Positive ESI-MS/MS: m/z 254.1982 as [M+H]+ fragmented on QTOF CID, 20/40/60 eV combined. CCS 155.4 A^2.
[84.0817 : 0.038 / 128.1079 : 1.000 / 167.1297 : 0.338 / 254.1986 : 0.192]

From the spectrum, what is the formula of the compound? C12H23N5O
Determine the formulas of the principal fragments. 167.1297 C8H15N4+; 128.1079 C7H14NO+; 84.0817 C5H10N+
Which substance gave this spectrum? methyl[(1-methyl-1H-1,2,3-triazol-4-yl)methyl][1-(morpholin-4-yl)propan-2-yl]amine
Connectivity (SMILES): CC(CN1CCOCC1)N(C)Cc1cn(C)nn1
